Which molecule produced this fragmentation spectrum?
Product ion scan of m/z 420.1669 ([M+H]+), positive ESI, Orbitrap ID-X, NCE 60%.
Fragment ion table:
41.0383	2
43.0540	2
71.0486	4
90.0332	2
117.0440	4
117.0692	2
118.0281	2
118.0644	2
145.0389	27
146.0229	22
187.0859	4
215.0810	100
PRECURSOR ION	C22H22N5O4+
FRAGMENTS	215.0810 C12H11N2O2+, 187.0859 C11H11N2O+, 117.0440 C7H5N2+
FORMULA	C22H21N5O4
SMILES	O(Cc1nc(CNC(=O)c2ccc(-c3noc(C(C)C)n3)cc2)no1)c1ccccc1
NAME	N-{[5-(PHENOXYMETHYL)-1,2,4-OXADIAZOL-3-YL]METHYL}-4-[5-(PROPAN-2-YL)-1,2,4-OXADIAZOL-3-YL]BENZAMIDE
